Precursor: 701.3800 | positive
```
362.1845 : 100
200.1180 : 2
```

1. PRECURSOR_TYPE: [2M+Na]+
2. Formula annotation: C20H25N3O2
3. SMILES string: Cc1cccc(OC(C)C(=O)N2CCN(c3cccc(C)n3)CC2)c1
4. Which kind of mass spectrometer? Bruker timsTOF Pro 2
5. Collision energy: 20/40/60 eV combined
6. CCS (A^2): 280.4
